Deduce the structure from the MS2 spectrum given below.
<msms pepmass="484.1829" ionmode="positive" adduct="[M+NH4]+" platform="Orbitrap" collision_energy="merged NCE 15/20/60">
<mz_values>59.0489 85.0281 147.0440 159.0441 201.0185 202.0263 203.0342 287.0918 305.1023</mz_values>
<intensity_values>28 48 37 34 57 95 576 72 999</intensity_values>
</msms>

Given [M+NH4]+, one obtains M = 484.1829 - 18.0338 = 466.1491 Da.
Got 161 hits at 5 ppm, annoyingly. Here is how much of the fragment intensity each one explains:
C23H22N4O7 +0.5 ppm, 100%
C21H24F2N4O4S +0.9 ppm, 100%
C18H29Cl2FN6OS +1.3 ppm, 90%
C22H26O11 +3.4 ppm, 100%
Candidate C22H26O11 preferred (+3.4 ppm, RDBE 10); candidates such as C23H22N4O7 achieve the same coverage only with more heteroatom kinds.
Proposed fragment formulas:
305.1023 C16H17O6+, loss of C6H13NO5
287.0918 C16H15O5+, loss of C6H15NO6
203.0342 C11H7O4+, loss of C11H23NO7
202.0263 C11H6O4+, loss of C11H24NO7
201.0185 C11H5O4+, loss of C11H25NO7
Matched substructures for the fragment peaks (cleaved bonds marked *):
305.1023 *OC(C)(C)C(O)COc1c2ccoc2cc2oc(=O)ccc12
287.0918 *C(C)(C)C(O)COc1c2ccoc2cc2oc(=O)ccc12
203.0342 *Oc1c2ccoc2cc2oc(=O)ccc12
202.0263 *Oc1c2ccoc2cc2oc(=O)ccc12
Answer: C22H26O11, CC(C)(OC1OC(CO)C(O)C(O)C1O)C(O)COc1c2ccoc2cc2oc(=O)ccc12
Chemotaxonomic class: Furanocoumarins
